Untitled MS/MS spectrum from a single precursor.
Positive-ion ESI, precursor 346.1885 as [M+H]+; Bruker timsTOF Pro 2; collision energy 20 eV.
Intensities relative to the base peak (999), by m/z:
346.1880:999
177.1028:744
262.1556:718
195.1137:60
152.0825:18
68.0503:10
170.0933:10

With [M+H]+ as the ion type, we get M = 346.1885 - 1.0073 = 345.1812.
There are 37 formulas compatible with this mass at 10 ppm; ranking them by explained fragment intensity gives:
C14H24FN5O4 0.0 ppm, 100%
C17H23N5O3 +3.3 ppm, 100%
C12H24ClN9O +5.8 ppm, 100%
C11H24N9O2P +6.3 ppm, 100%
C14H25ClFN7 -9.2 ppm, 100%
Rather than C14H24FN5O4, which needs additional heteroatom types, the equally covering C17H23N5O3 is selected (+3.3 ppm, RDBE 9).
Proposed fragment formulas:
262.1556 C14H20N3O2+, loss of C3H4N2O
177.1028 C10H13N2O+, loss of C7H11N3O2
Parts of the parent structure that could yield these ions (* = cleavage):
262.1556 *C1CC(O)CN1C(=O)c1cc(C2CCCCC2)n[nH]1
177.1028 *C(=O)c1cc(C2CCCCC2)n[nH]1
These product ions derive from Cc1noc(C2CC(O)CN2C(=O)c2cc(C3CCCCC3)n[nH]2)n1, molecular formula C17H23N5O3.
